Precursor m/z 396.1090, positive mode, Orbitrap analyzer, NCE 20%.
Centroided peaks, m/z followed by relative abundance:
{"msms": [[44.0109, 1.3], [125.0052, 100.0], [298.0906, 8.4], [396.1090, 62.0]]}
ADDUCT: [M+H]+
CANDIDATE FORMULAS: C15H23Cl2N3O5 (+0.6 ppm), C17H16F3N5OS (-2.6 ppm), C15H18FN7OS2 (+4.8 ppm), C16H23F2NO4S2 (-4.9 ppm); 83 CHNOPSFCl formulas within 5 ppm
FORMULA: C17H16F3N5OS
PRECURSOR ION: C17H17F3N5OS+
NAME: 1-(5-METHYLTHIOPHENE-2-CARBONYL)-4-[6-(TRIFLUOROMETHYL)-[1,2,4]TRIAZOLO[4,3-A]PYRIDIN-3-YL]PIPERAZINE
SMILES: Cc1ccc(C(=O)N2CCN(c3nnc4ccc(C(F)(F)F)cn34)CC2)s1
